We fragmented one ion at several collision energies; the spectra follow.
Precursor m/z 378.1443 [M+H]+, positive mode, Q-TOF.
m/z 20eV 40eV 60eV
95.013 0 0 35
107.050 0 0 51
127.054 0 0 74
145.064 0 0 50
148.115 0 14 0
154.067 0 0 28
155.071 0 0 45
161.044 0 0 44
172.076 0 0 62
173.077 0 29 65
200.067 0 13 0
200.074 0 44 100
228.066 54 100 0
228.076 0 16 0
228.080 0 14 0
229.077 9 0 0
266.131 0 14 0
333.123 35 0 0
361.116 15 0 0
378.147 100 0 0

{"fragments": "333.123 C20H17N2O3+; 266.131 C16H16N3O+; 228.066 C13H10NO3+; 172.076 C11H10NO+; 154.067 C11H8N+; 95.013 C5H3O2+", "formula": "C21H19N3O4", "smiles": "Cc1ccc(C(=O)Nc2ccc(CC(N)=O)cc2)cc1NC(=O)c1ccco1"}
